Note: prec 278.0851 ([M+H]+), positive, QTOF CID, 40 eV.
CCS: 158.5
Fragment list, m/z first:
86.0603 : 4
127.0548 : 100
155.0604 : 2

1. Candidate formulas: C14H15NO3S (+2.0 ppm), C9H10F3N5O2 (-3.0 ppm), C9H16ClN5OS (+5.1 ppm), C11H13F2NO5 (+5.9 ppm); 28 CHNOPSFCl formulas within 10 ppm
2. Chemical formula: C14H15NO3S
3. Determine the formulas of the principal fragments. 127.0548 C10H7+, 86.0603 C4H8NO+
4. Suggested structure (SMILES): O=S(=O)(c1ccc2ccccc2c1)N1CCOCC1
